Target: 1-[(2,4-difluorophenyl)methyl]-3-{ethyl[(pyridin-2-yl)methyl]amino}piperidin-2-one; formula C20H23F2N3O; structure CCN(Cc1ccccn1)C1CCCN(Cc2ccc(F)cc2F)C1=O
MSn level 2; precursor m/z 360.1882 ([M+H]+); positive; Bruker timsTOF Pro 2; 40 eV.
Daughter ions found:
STRONG [> 30 %]	127.036 [C7H5F2+]; 196.094 [C11H12F2N+]
MEDIUM [5–30 %]	107.061 [C6H7N2+]; 135.092; 136.099 [C8H12N2+]; 141.103 [C7H13N2O+]; 189.139 [C12H17N2+]; 267.131 [C14H17F2N2O+]
WEAK [≤ 5 %]	126.116 [C7H14N2+]; 239.100 [C12H13F2N2O+]
CCS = 182.0
